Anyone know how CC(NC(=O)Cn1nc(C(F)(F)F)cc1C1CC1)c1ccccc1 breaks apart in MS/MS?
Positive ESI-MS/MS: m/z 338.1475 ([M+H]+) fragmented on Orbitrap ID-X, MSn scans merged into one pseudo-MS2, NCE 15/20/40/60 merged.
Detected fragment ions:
strong (>30%): 51.023 77.038 [C6H5+] 105.070 [C8H9+] 189.063 [C8H8F3N2+]
medium (5-30%): 79.054 [C6H7+] 91.054 [C7H7+] 95.049 103.054 [C8H7+] 169.057 [C8H7F2N2+] 234.085 [C9H11F3N3O+]
weak (<5%): 75.004
